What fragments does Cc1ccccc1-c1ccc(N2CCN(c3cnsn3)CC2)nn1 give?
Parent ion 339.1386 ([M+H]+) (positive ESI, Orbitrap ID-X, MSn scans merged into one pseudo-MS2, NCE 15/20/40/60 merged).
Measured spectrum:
339.138 = 100, 212.118 = 13, 169.076 = 4, 154.065 = 4, 144.081 = 4, 140.027 = 3, 128.027 = 5, 44.049 = 5
